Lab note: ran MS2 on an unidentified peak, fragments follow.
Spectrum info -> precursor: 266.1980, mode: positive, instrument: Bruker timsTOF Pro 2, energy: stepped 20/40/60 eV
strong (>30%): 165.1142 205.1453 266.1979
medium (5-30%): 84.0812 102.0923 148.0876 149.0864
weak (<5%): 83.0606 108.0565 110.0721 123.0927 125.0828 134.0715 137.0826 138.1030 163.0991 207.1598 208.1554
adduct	[M+H]+
neutral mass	265.1903
precursor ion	C13H24N5O+
fragments	205.1453 C11H17N4+, 165.1142 C8H13N4+, 148.0876 C8H10N3+, 102.0923 C5H12NO+, 84.0812 C5H10N+
formula	C13H23N5O
rdbe	5
groups	alcohol; tertiary amine; aniline nitrogen; piperazine
smiles	Cc1nc(N2CC(C)N(CCO)C(C)C2)nnc1C
